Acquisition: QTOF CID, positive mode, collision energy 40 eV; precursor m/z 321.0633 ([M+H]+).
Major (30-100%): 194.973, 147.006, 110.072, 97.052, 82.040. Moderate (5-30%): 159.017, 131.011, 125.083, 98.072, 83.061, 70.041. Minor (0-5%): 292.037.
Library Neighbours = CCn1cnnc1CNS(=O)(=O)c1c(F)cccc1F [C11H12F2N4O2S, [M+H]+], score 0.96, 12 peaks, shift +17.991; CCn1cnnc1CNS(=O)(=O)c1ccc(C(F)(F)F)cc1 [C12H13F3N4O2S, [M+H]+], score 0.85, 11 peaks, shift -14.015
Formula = C11H11F3N4O2S
Fragments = 194.973 C6H2F3O2S+; 131.011 C6H2F3+; 98.072 C4H8N3+; 82.040 C3H4N3+; 70.041 C2H4N3+
Rdbe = 7
Groups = sulfonamide; benzene ring; aryl fluoride
Smiles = CCn1cnnc1CNS(=O)(=O)c1ccc(F)c(F)c1F
Name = N-[(4-ethyl-4H-1,2,4-triazol-3-yl)methyl]-2,3,4-trifluorobenzene-1-sulfonamide
